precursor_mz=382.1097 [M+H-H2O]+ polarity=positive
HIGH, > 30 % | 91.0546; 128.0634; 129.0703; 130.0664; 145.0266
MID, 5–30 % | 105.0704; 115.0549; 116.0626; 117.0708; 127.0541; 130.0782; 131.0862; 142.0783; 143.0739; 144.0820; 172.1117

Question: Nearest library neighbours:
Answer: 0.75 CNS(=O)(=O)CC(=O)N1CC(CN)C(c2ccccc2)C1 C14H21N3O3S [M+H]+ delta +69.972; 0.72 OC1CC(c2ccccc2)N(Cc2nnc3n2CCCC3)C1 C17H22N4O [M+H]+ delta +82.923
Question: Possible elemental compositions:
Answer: C19H20F3NO3S (+3.5 ppm), C20H19FN3O3P (-4.6 ppm), C15H19F2N7S2 (+4.6 ppm); 158 CHNOPSFCl formulas within 10 ppm
Question: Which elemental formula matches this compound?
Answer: C19H20F3NO3S
Question: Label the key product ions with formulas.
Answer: 172.1117 C12H14N+; 145.0266 C7H4F3+; 91.0546 C7H7+
Question: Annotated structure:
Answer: c1(C(F)(F)F)ccccc1S(=O)(=O)N(Cc1ccccc1)C(CO)C1CC1
Question: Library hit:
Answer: N-benzyl-N-(1-cyclopropyl-2-hydroxyethyl)-2-(trifluoromethyl)benzene-1-sulfonamide
Question: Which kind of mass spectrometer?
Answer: Bruker timsTOF Pro 2
Question: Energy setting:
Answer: 60 eV
Question: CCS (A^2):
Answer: 173.0
